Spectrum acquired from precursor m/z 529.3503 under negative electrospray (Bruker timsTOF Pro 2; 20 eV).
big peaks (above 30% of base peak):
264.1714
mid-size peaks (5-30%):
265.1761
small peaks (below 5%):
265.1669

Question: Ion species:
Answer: [2M-H]-
Question: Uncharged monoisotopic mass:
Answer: 265.1790
Question: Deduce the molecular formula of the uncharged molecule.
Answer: C14H23N3O2
Question: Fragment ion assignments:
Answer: 264.1714 C14H22N3O2-
